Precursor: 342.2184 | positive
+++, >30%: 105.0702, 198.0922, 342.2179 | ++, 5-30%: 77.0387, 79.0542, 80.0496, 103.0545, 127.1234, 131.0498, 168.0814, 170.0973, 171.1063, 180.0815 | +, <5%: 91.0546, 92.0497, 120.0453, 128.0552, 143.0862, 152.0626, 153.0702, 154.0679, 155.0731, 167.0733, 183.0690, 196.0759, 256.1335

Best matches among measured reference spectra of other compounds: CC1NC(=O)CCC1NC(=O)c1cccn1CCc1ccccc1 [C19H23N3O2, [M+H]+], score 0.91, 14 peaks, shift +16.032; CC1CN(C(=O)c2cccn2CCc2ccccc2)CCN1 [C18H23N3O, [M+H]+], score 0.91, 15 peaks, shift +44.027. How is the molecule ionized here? [M+H]+. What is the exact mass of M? 341.2103. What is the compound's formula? C20H27N3O2. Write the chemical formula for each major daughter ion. 198.0922 C13H12NO+, 180.0815 C13H10N+, 170.0973 C12H12N+, 168.0814 C12H10N+, 127.1234 C7H15N2+, 105.0702 C8H9+, 103.0545 C8H7+, 80.0496 C5H6N+. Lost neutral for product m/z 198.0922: C7H16N2O. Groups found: amide; alcohol; tertiary amine; benzene ring; piperazine. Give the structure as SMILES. CC(O)CN1CCN(C(=O)c2cccn2CCc2ccccc2)CC1. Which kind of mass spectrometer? Bruker timsTOF Pro 2. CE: 20/40/60 eV combined. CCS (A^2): 179.4.
